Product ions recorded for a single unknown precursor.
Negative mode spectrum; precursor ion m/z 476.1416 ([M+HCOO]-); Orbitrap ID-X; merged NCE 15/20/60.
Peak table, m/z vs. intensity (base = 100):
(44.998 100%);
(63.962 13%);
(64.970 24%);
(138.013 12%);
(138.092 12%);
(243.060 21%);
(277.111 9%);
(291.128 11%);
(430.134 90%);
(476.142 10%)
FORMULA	C20H25N5O2S2
GROUPS	amide, aniline nitrogen, thioether, piperidine, thiophene
NAME	N-CYCLOPROPYL-1-{6-[({[(THIOPHEN-2-YL)METHYL]CARBAMOYL}METHYL)SULFANYL]PYRIDAZIN-3-YL}PIPERIDINE-3-CARBOXAMIDE
SMILES	O=C(CSc1ccc(N2CCCC(C(=O)NC3CC3)C2)nn1)NCc1cccs1
